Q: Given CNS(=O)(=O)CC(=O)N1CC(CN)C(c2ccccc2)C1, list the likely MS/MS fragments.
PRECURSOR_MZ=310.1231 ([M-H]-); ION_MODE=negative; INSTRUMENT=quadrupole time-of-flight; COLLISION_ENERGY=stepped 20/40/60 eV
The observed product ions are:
over 30%	108.0125; 310.1237
5 to 30%	76.9703; 86.0252; 92.9892; 133.9912; 232.1458
up to 5%	73.0414; 78.9863; 129.0698; 175.1229
Ion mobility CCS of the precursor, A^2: 171.4
